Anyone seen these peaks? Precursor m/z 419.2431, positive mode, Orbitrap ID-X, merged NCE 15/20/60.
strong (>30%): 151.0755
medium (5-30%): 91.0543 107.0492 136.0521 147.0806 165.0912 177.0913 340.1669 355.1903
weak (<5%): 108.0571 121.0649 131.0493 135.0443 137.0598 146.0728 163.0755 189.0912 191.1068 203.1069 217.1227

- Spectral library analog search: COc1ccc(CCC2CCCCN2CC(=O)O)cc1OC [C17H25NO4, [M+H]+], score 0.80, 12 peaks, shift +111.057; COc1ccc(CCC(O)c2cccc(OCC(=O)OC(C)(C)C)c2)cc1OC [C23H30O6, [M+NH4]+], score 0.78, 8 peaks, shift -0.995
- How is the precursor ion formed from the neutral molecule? [M+H]+
- Possible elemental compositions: C24H34O6 (+0.7 ppm), C16H37F2N4O2PS (+3.7 ppm), C15H33F3N6O2S (+4.9 ppm); 44 CHNOPSFCl formulas within 5 ppm
- Give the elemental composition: C24H34O6
- So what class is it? Lignans, neolignans and related compounds > Dibenzylbutane lignans
- Biosynthesis-based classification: Shikimates and Phenylpropanoids; Lignans; Dibenzylbutane lignans
- Which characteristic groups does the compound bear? methoxy; benzene ring
- Predicted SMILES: COCC(Cc1ccc(OC)c(OC)c1)C(COC)Cc1ccc(OC)c(OC)c1
- Which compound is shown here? Phyllanthin
